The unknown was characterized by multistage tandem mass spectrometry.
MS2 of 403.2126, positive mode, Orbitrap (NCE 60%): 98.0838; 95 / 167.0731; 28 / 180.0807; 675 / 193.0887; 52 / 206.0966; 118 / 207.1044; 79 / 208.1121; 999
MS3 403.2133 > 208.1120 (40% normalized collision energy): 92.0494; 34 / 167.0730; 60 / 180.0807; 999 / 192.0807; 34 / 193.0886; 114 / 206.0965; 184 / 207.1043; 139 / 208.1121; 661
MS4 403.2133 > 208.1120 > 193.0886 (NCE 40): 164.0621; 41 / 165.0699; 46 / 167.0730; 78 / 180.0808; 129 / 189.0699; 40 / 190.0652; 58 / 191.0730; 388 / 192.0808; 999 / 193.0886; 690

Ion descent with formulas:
C24H27N4O2+ -(C9H13N3O2)-> C15H14N+ -(CH3)-> C14H11N+
How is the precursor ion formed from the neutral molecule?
[M+H]+
Best-fit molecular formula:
C24H26N4O2
Structure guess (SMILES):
CCN(C(=O)c1cc2n(n1)CCCO2)C(c1cccnc1)c1ccc2c(c1)CCC2
